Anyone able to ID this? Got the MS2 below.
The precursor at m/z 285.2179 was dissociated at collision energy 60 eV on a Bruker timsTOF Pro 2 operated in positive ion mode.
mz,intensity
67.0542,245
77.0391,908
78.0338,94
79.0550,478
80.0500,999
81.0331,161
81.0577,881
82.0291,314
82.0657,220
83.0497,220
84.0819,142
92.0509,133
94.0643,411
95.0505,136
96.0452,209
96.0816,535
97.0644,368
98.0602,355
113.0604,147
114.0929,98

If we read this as [M+H]+, the neutral should be 285.2179 - 1.0073 = 284.2106 Da.
Against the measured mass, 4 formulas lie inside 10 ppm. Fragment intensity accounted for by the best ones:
C15H28N2O3 +2.2 ppm, 81%
C13H25FN6 -6.5 ppm, 77%
C8H25FN8O2 +7.6 ppm, 53%
With C15H28N2O3, the peak at m/z 96.0452 becomes C5H6NO+; with C13H25FN6 it stays unassigned.
Scoring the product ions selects C15H28N2O3 (mass error +2.2 ppm, RDBE 3).
Top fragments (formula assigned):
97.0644 C6H9O+, loss of C9H20N2O2
96.0816 C6H10N+, loss of C9H19NO3
94.0643 C6H8N+, loss of C9H21NO3
81.0577 C5H7N+, loss of C10H22NO3
80.0500 C5H6N+, loss of C10H23NO3
79.0550 C6H7+, loss of C9H22N2O3
77.0391 C6H5+, loss of C9H24N2O3
Pretty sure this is CC(C)CC1(CNC(=O)N2CC(CO)C(CO)C2)CC1 - formula checks out as C15H28N2O3.
